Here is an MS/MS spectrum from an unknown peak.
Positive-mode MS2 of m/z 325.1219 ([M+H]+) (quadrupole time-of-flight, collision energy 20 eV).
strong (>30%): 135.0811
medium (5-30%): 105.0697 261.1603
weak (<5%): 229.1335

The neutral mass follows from [M+H]+ as 325.1219 - 1.0073 = 324.1146 Da.
Taking C15H20N2O4S from the 60 candidates at 10 ppm (+0.8 ppm error, RDBE 7).
Explaining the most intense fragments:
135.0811 C9H11O+, loss of C6H10N2O3S
105.0697 C8H9+, loss of C7H12N2O4S
Parts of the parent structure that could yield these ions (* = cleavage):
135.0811 *Cc1cc(C)ccc1OC
105.0697 *Cc1cc(C)ccc1*
Compound: COc1ccc(C)cc1CS(=O)(=O)Cc1nnc(C(C)C)o1; Formula: C15H20N2O4S
